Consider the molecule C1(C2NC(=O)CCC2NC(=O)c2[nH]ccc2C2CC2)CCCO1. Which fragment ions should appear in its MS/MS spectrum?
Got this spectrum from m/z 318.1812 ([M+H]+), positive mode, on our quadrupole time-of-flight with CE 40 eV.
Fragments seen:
mass,INTENSITY,Annotation
106.065,100,C7H8N+
79.055,15,C6H7+
134.060,6,C8H8NO+
84.045,6,C4H6NO+
77.040,6,C6H5+
185.128,3,C9H17N2O2+
85.065,3,C5H9O+
168.103,2,C9H14NO2+
CCS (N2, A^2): 177.2
